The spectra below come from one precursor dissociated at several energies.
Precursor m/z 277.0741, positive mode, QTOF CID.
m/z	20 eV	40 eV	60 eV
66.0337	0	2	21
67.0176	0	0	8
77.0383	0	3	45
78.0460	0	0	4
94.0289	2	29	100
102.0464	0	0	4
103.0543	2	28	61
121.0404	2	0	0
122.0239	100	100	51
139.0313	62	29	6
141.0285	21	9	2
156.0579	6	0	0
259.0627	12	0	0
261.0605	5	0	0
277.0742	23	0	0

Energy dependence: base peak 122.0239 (C6H4NO2+) at low CE -> 94.0289 (C5H4NO+) at high CE.
ADDUCT: [M+H]+
FRAGMENTS: 259.0627 C14H12ClN2O+, 139.0313 C8H8Cl+, 122.0239 C6H4NO2+, 103.0543 C8H7+, 94.0289 C5H4NO+, 77.0383 C6H5+, 66.0337 C4H4N+
FORMULA: C14H13ClN2O2
SMILES: C(=O)(NCCc1ccc(Cl)cc1)c1cccnc1O
